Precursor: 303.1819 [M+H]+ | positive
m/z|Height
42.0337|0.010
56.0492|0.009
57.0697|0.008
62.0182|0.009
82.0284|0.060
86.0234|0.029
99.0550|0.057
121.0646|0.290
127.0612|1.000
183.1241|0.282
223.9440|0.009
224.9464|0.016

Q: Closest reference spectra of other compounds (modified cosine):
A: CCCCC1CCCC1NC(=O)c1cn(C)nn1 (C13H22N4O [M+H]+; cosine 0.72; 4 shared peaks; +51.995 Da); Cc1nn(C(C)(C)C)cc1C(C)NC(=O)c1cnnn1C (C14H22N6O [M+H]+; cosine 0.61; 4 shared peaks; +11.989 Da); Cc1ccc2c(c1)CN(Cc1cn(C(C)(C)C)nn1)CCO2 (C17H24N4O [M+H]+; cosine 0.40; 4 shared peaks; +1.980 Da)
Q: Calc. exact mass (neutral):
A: 302.1743
Q: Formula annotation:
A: C16H22N4O2
Q: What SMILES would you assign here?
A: CC(c1cccc(O)c1)N(C)C(=O)c1cn(C(C)(C)C)nn1
Q: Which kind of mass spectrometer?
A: Orbitrap ID-X
Q: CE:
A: 20% (normalized)
